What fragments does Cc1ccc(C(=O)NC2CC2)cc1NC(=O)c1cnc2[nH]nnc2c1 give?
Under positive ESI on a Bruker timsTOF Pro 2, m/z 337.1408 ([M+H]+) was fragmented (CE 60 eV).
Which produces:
(77.0392, 16%)
(79.0549, 9%)
(91.0294, 24%)
(106.0655, 7%)
(115.0545, 3%)
(119.0244, 100%)
(147.0309, 7%)
(152.0500, 7%)
(154.0576, 3%)
(168.0688, 2%)
(179.0609, 7%)
(181.0638, 2%)
Ion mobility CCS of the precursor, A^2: 189.7
